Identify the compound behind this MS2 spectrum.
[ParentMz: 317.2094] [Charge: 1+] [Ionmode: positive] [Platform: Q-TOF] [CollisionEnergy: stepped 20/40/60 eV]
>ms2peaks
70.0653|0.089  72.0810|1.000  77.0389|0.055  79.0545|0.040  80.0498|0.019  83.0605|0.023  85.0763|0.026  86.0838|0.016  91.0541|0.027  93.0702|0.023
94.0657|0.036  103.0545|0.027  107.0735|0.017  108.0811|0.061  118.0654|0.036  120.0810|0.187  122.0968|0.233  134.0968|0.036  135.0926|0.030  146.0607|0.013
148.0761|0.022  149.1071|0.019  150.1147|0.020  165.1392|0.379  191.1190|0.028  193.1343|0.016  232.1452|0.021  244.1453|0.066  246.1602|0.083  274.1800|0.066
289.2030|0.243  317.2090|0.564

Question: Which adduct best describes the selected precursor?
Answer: [M+H]+
Question: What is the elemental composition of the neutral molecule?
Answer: C16H24N6O
Question: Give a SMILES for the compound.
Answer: CC1(c2noc(C3CCc4nnn(CCN(C)C)c4C3)n2)CC1
